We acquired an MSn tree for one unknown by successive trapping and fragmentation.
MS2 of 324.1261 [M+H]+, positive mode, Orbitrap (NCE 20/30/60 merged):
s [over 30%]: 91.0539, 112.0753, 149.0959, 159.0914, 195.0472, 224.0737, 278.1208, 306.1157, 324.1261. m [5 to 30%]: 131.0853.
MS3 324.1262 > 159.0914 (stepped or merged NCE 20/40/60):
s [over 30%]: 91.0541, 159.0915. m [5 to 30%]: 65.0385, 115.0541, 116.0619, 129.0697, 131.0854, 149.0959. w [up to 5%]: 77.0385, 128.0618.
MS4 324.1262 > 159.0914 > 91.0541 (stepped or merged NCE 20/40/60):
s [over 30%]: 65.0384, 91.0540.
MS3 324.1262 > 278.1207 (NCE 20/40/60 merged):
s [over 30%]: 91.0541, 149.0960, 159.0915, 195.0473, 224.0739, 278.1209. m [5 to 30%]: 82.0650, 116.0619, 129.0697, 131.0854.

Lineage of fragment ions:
C16H22NO4S+ -(CH2O2)-> C15H20NO2S+
Formula	C16H21NO4S
Smiles	O=C(O)C1CCN(S(=O)(=O)c2ccc3c(c2)CCCC3)CC1
